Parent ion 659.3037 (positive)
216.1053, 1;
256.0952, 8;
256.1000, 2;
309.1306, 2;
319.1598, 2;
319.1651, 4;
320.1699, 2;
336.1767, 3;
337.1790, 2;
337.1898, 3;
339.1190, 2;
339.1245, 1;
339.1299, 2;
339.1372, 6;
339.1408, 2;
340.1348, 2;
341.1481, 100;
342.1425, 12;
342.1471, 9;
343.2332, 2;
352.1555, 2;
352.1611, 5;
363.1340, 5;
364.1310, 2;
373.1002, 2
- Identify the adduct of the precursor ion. [2M+Na]+
- Proposed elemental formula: C17H22N2O4
- Which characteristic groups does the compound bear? carboxylic acid, amide, lactam, benzene ring
- Translate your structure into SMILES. CN(CCC(=O)O)C(=O)CCCN1C(=O)CCc2ccccc21
- MS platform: Bruker timsTOF Pro 2
- CE: 40 eV
- Collision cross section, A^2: 249.7
